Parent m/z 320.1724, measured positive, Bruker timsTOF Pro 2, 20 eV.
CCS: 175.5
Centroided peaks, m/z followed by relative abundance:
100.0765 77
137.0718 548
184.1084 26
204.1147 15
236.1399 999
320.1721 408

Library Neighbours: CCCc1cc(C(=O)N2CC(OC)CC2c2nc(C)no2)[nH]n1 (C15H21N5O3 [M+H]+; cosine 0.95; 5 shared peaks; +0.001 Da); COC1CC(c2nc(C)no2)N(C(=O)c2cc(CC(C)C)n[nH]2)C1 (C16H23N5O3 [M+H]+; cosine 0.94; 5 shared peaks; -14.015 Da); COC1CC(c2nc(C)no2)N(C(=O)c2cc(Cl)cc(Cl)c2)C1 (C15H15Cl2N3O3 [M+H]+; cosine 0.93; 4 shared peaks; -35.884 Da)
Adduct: [M+H]+
Formula: C15H21N5O3
Smiles: C1(c2nc(C)no2)CC(OC)CN1C(=O)c1cc(C(C)C)[nH]n1
Name: 5-[(2R,4R)-4-methoxy-1-[5-(propan-2-yl)-1H-pyrazole-3-carbonyl]pyrrolidin-2-yl]-3-methyl-1,2,4-oxadiazole
